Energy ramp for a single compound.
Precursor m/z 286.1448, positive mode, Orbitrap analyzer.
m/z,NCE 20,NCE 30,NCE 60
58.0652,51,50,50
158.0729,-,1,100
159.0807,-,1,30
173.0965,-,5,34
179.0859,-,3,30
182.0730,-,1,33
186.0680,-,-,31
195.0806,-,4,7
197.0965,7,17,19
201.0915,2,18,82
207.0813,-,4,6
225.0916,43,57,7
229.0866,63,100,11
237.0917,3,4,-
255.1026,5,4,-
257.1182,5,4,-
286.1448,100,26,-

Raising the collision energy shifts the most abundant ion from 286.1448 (C17H20NO3+) to 158.0729 (C11H10O+).
What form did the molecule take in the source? [M+H]+
Exercise: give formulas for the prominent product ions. 229.0866 C14H13O3+; 225.0916 C15H13O2+; 201.0915 C13H13O2+; 197.0965 C14H13O+; 186.0680 C12H10O2+; 182.0730 C13H10O+; 179.0859 C14H11+; 173.0965 C12H13O+
Provide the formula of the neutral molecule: C17H19NO3
Top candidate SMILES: COc1ccc2c3c1OC1CC(=O)C=CC31CCN(C)C2
Compound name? Galanthaminone
